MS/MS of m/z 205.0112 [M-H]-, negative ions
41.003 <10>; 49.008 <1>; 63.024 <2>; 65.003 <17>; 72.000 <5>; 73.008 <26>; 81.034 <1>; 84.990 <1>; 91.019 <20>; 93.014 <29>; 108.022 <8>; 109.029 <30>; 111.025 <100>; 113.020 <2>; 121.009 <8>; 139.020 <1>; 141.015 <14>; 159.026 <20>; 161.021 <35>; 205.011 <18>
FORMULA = C8H5F3O3
FRAGMENTS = 161.021 C7H4F3O-, 111.025 C6H4FO-, 93.014 C6H2F-
SMILES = O=C(O)c1ccc(OC(F)F)c(F)c1
NAME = 4-(difluoromethoxy)-3-fluorobenzoic acid
INSTRUMENT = Orbitrap ID-X, MSn scans merged into one pseudo-MS2
COLLISION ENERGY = stepped or merged NCE 20/30/40/60
